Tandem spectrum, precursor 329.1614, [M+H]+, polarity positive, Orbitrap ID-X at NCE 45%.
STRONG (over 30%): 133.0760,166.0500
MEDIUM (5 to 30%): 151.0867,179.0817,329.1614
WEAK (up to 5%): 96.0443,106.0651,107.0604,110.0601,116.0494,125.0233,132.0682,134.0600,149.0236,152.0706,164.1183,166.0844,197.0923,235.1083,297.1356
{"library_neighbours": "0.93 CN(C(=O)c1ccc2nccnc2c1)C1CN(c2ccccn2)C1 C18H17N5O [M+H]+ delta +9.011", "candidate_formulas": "C10H20N10OS (-0.3 ppm), C16H28Cl2F2 (+1.6 ppm), C14H21FN4O4 (-1.7 ppm), C17H20N4O3 (+1.8 ppm); 21 CHNOPSFCl formulas within 5 ppm", "formula": "C17H20N4O3", "smiles": "COc1cc(=O)n(C)cc1C(=O)N(C)C1CN(c2ccccn2)C1"}
